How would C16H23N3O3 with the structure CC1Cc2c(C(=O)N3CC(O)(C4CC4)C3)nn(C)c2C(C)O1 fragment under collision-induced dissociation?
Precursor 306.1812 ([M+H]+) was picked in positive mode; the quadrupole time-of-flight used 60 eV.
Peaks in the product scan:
strong (>30%): 149.072
medium (5-30%): 80.051 193.098 94.067
weak (<5%): 121.077 105.046
